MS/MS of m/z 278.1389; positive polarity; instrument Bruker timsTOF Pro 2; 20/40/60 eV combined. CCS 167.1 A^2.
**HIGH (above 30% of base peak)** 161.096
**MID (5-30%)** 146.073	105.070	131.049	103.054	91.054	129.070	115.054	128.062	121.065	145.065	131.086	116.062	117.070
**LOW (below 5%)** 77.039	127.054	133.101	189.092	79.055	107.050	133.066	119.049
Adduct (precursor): [M+H]+. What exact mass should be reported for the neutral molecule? 277.1314. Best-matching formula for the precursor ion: C15H20NO4+. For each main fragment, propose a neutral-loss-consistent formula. 161.096 C11H13O+, 146.073 C10H10O+, 131.049 C9H7O+, 105.070 C8H9+, 103.054 C8H7+. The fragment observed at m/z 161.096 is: C11H13O+. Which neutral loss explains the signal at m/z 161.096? C4H7NO3. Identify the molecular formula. C15H19NO4. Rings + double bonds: 7. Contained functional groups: ester, amide, methoxy, benzene ring. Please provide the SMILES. COC(=O)CNC(=O)C1(c2ccc(C)c(OC)c2)CC1. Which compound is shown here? methyl 2-{[1-(3-methoxy-4-methylphenyl)cyclopropyl]formamido}acetate.
